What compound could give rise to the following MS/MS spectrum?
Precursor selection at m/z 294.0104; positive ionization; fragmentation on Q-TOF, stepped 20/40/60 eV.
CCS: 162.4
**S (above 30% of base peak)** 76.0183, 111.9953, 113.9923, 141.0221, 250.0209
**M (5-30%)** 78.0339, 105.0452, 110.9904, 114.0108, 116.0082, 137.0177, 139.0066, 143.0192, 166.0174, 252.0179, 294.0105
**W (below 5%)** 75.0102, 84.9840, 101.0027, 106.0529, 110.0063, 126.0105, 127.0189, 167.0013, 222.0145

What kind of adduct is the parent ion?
[M+H]+
Give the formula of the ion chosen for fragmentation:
C12H9ClN3O2S+
For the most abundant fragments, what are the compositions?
250.0209 C11H9ClN3S+, 114.0108 C5H5ClN+, 111.9953 C5H3ClN+, 78.0339 C5H4N+, 76.0183 C5H2N+
Give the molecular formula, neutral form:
C12H8ClN3O2S
Substructure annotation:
pyridine; thiophene; aryl chloride
Structural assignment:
O=c1oc(-c2cccs2)nn1Cc1ccc(Cl)cn1
Substance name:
3-[(5-chloropyridin-2-yl)methyl]-5-(thiophen-2-yl)-2,3-dihydro-1,3,4-oxadiazol-2-one
